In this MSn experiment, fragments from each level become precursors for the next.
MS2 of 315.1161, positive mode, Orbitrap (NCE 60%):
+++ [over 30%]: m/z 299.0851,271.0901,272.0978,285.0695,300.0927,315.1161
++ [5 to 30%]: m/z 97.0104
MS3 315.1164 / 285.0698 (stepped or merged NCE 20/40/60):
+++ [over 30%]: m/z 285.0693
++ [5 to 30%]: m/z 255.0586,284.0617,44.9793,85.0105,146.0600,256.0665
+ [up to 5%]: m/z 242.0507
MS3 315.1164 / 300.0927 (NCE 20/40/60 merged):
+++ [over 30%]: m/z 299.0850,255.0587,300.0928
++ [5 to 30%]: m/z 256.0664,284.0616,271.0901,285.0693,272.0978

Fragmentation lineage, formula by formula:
C17H19N2O2S+, minus C2H6 gives C15H13N2O2S+
C17H19N2O2S+, minus CH3 gives C16H16N2O2S+
Precursor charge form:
[M+H]+
What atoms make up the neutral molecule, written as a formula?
C17H18N2O2S
Structure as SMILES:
Cc1csc(C(=O)NCC(O)c2cn(C)c3ccccc23)c1
